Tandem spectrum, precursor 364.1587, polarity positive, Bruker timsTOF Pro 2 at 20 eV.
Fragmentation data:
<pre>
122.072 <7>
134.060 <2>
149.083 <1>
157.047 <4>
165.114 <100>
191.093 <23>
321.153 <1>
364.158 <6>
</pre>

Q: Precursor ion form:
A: [M+H]+
Q: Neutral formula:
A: C17H19F2N5O2
Q: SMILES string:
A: O=C(NCc1ccccc1OC(F)F)N1CCN(c2ncccn2)CC1
